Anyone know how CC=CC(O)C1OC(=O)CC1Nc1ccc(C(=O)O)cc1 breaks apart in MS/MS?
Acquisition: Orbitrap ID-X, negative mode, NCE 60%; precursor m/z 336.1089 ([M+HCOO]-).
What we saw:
Tall (over 30%): [92.0503 [C6H6N-]]
Medium (5 to 30%): [83.0135 [C4H3O2-],136.0401 [C7H6NO2-]]
Short (up to 5%): [44.9978 [CHO2-],55.0186 [C3H3O-],61.9880,91.0549 [C7H7-],116.0503 [C8H6N-]]
